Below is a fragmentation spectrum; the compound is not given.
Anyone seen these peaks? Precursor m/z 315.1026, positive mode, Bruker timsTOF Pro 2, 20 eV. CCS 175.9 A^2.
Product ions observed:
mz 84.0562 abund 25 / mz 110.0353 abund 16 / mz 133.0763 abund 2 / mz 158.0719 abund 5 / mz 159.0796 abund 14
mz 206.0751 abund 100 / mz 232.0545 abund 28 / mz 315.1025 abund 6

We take [M+H]+, so the intact neutral weighs 315.1026 - 1.0073 = 314.0953 Da.
formula_candidates=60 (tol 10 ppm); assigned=C14H14N6OS; error=+1.1 ppm; rdbe=11
Annotated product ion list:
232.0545 C11H10N3OS+, loss of C3H5N3
206.0751 C10H12N3S+, loss of C4H3N3O
158.0719 C9H8N3+, loss of C5H7N3OS
110.0353 C4H4N3O+, loss of C10H11N3S
84.0562 C3H6N3+, loss of C11H9N3OS
These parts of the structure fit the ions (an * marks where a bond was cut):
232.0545 *C(=O)Nc1c(SC)cnn1-c1ccccc1
206.0751 *Nc1c(SC)cnn1-c1ccccc1
158.0719 *Nc1c(*)cnn1-c1ccccc1
110.0353 *C(=O)Nc1cc[nH]n1
The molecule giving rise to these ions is n1cc(SC)c(NC(=O)Nc2cc[nH]n2)n1-c1ccccc1 (C14H14N6OS).
